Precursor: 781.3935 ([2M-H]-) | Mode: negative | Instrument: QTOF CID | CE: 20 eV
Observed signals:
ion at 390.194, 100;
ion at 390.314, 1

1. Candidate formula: C22H25N5O2
